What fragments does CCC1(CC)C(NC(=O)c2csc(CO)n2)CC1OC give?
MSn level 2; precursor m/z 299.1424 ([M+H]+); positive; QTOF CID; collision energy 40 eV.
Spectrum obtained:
{"peaks": [[141.997, 100], [67.055, 26], [109.102, 23], [81.070, 20], [99.081, 9], [71.050, 8], [79.055, 6], [143.993, 5]]}
